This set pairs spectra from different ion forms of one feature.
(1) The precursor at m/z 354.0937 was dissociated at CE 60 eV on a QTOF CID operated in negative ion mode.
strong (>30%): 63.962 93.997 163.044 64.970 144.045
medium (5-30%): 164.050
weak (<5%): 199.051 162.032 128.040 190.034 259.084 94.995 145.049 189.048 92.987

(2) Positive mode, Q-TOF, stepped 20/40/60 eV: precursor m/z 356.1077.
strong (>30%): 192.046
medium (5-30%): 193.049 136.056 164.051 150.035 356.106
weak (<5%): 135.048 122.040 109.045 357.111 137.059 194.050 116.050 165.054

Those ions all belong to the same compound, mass 355.1010 from 354.0937 as [M-H]-; 355.1004 from 356.1077 as [M+H]+.
Formula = C15H18FN3O4S
Fragments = from the [M+H]+ precursor, 192.046 C10H7FNO2+, 164.051 C9H7FNO+, 150.035 C8H5FNO+, 136.056 C8H7FN+
Smiles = CNS(=O)(=O)C1CCN(C(=O)c2cc3c(cc2F)NC(=O)CC3)C1
